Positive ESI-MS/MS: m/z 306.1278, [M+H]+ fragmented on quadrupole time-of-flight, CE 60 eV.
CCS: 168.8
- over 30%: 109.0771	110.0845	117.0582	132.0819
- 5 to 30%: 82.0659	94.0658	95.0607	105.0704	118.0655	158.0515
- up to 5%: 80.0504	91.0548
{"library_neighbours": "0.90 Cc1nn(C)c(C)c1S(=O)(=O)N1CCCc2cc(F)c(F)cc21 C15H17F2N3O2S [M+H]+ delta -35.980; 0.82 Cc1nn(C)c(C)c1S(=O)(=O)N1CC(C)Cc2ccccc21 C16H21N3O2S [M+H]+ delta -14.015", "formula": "C15H19N3O2S", "fragments": "132.0819 C9H10N+, 118.0655 C8H8N+, 117.0582 C8H7N+, 110.0845 C6H10N2+, 109.0771 C6H9N2+, 105.0704 C8H9+, 95.0607 C5H7N2+, 94.0658 C6H8N+", "smiles": "Cc1cccc2c1CCN2S(=O)(=O)c1c(C)nn(C)c1C"}
